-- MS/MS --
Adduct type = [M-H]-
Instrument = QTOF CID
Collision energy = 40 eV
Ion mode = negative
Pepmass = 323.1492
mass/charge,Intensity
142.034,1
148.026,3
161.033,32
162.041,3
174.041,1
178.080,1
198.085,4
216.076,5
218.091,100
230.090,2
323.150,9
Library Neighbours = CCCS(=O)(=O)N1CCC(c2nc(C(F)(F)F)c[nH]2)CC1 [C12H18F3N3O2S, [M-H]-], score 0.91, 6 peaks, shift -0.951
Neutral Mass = 324.1562
Formula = C16H19F3N4
Fragments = 218.091 C9H11F3N3-; 216.076 C9H9F3N3-; 161.033 C6H4F3N2-
Smiles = FC(F)(F)c1cnc(C2CCCN(Cc3ncccc3C)C2)[nH]1
